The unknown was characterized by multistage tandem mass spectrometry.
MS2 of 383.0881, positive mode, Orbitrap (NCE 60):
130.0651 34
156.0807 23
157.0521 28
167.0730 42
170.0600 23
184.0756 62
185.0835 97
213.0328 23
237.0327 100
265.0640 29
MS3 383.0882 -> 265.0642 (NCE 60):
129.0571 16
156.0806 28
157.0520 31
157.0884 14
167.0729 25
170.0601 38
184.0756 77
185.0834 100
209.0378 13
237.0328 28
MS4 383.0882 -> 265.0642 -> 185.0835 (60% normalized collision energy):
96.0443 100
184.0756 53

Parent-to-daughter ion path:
C14H18F3N2O5S+ -(C2H5F3O2)-> C12H13N2O3S+ -(H2NO2S)-> C12H11NO+
Which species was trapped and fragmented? [M+H]+
From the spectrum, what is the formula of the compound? C14H17F3N2O5S
2D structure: NS(=O)(=O)c1ccc(N2CCCC(OCC(F)(F)F)C2)c(C(=O)O)c1
